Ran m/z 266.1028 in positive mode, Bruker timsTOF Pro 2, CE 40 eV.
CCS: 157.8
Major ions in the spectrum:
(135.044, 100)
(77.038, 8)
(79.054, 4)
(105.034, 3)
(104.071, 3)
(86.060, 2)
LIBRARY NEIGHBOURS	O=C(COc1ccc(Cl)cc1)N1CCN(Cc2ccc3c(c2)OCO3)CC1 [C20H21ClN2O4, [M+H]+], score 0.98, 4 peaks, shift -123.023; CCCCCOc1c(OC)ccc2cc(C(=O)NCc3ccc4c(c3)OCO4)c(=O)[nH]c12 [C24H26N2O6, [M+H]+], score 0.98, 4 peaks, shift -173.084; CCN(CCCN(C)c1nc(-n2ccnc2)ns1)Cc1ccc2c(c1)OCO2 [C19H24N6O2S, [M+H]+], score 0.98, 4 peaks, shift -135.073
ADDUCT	[M+H]+
FORMULA	C13H15NO5
FRAGMENTS	135.044 C8H7O2+; 105.034 C7H5O+; 79.054 C6H7+; 77.038 C6H5+
NAME	3-[2-(1,3-dioxaindan-5-yl)-N-methylacetamido]propanoic acid
SMILES	CN(CCC(=O)O)C(=O)Cc1ccc2c(c1)OCO2
